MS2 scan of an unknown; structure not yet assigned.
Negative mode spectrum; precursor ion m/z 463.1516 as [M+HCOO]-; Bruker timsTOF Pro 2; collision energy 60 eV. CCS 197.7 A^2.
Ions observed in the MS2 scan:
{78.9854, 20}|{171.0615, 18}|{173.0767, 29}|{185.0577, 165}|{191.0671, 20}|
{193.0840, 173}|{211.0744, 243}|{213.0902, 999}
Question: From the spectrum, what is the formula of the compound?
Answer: C19H25F3N2O3S
Question: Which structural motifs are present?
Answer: amide, tertiary amine, benzene ring, trifluoromethyl
Question: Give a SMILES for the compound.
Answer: C1CS(=O)(=O)CCN1CCNC(=O)C1(c2cccc(C(F)(F)F)c2)CCCC1
